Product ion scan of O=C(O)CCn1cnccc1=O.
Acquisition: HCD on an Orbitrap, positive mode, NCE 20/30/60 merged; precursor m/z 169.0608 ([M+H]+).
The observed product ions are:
<x>42.0337 43.0177 45.0333 55.0176 70.0285 73.0281 97.0394 100.9987 109.0148 169.0607</x>
<RelativeIntensity>7 13 4 2 100 11 72 3 9 81</RelativeIntensity>
<ion>"" "C2H3O+" "C2H5O+" "C3H3O+" "" "C3H5O2+" "C4H5N2O+" "" "" "C7H9N2O3+"</ion>
